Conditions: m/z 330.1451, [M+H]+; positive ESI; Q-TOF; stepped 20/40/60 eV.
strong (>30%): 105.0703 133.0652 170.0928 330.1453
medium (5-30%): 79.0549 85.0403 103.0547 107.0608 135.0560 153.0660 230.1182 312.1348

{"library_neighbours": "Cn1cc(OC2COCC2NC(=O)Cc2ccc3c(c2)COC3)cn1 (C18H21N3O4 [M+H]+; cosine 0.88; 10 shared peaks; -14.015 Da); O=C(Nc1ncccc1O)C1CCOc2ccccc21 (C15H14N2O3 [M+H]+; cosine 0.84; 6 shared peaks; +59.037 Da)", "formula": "C17H19N3O4", "fragments": "312.1348 C17H18N3O3+, 170.0928 C7H12N3O2+, 133.0652 C9H9O+, 105.0703 C8H9+, 85.0403 C3H5N2O+", "neutral_losses": "H2O (water) to 312.1348", "smiles": "O=C(Cc1ccc2c(c1)COC2)NC1COCC1Oc1cn[nH]c1", "name": "2-(1,3-dihydro-2-benzofuran-5-yl)-N-[(3S,4S)-4-(1H-pyrazol-4-yloxy)oxolan-3-yl]acetamide"}
